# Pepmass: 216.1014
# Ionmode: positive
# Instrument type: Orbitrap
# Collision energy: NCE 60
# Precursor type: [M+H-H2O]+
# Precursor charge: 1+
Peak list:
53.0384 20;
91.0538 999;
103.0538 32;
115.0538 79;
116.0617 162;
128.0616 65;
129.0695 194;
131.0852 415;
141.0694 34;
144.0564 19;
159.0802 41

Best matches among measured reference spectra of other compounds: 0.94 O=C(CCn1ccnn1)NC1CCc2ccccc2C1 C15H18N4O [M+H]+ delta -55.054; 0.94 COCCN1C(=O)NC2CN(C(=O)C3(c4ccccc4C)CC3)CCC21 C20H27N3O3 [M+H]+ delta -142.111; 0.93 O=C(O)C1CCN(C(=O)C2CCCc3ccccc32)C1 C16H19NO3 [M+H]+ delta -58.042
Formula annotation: C13H15NO3
Fragment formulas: 131.0852 C10H11+; 129.0695 C10H9+; 116.0617 C9H8+; 115.0538 C9H7+; 91.0538 C7H7+
Resolved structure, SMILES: CN1CCC(Cc2ccccc2)(C(=O)O)C1=O
